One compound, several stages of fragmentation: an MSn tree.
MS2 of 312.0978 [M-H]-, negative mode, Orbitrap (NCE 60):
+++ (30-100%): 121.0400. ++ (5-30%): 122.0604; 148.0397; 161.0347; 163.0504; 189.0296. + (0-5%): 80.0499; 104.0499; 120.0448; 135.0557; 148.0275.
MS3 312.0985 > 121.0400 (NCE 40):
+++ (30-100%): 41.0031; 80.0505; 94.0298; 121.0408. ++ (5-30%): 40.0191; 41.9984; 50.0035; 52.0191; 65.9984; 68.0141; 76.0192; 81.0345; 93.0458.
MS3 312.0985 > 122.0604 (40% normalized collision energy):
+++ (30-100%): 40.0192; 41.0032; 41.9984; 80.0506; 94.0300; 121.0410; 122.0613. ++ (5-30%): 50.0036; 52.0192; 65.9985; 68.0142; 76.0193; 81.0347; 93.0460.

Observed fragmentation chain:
C16H14N3O4- -(C10H9NO3)-> C6H5N2O-
C16H14N3O4- -(C9H6N2O3)-> C7H8NO-
- Deduce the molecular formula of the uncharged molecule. C16H15N3O4
- Which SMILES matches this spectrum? Cc1cc(C)c(C(=O)Nc2ccc3c(c2)NC(=O)CO3)c(=O)[nH]1
